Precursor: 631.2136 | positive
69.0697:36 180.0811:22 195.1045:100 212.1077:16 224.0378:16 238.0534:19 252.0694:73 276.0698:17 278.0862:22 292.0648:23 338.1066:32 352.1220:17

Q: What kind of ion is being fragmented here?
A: [M+H]+
Q: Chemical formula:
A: C31H38N2O8S2
Q: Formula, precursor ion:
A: C31H39N2O8S2+
Q: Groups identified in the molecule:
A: carboxylic acid; aniline nitrogen; sulfonic acid; benzene ring
Q: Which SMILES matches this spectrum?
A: CCN1C(=CC=CC2=[N+](CCCCCC(=O)O)c3ccc(S(=O)(=O)O)cc3C2(C)C)C(C)(C)c2cc(S(=O)(=O)[O-])ccc21
Q: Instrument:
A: Orbitrap ID-X
Q: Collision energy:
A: NCE 60%
